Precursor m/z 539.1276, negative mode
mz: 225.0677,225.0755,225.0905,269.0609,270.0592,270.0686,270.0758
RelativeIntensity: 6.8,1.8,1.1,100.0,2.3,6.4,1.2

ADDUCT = [2M-H]-
FORMULA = C11H14N2O4S
INSTRUMENT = Bruker timsTOF Pro 2
COLLISION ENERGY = 20 eV
CCS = 213.3
